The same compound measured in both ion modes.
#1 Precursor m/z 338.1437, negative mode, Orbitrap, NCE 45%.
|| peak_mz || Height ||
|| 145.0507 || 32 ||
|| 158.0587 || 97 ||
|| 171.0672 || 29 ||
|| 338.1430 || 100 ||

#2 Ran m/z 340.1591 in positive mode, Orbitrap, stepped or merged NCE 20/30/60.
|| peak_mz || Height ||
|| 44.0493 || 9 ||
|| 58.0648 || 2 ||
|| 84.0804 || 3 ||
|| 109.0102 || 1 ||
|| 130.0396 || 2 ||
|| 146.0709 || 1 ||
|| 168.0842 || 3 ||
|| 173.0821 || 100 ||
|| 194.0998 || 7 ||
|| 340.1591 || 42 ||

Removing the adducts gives 339.1510 from 338.1437 as [M-H]-, 339.1518 from 340.1591 as [M+H]+.
- State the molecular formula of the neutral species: C18H21N5S
- Formula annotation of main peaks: from the [M+H]+ precursor, 194.0998 C11H16NS+, 173.0821 C9H9N4+, 168.0842 C9H14NS+, 44.0493 C2H6N+
- Structure, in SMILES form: c1csc(C2CCN(CCNc3ncnc4cnccc34)CC2)c1
